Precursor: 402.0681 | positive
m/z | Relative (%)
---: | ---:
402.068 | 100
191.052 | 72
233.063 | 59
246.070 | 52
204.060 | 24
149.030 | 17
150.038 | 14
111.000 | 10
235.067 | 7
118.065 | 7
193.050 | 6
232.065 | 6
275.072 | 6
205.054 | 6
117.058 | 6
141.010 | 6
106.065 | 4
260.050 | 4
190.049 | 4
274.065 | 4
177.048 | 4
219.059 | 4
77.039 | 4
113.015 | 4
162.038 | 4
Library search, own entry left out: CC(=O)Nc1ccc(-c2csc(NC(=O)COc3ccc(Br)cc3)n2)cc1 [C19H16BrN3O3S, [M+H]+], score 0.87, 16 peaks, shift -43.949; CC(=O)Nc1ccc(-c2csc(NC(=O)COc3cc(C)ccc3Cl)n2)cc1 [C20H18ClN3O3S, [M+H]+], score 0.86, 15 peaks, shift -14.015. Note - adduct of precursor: [M+H]+. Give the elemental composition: C19H16ClN3O3S. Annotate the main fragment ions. 246.070 C12H12N3OS+, 204.060 C10H10N3S+, 111.000 C6H4Cl+. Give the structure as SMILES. c1(-c2csc(NC(=O)COc3ccc(Cl)cc3)n2)ccc(NC(C)=O)cc1. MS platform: Bruker timsTOF Pro 2. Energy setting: 20/40/60 eV combined. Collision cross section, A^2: 205.4.
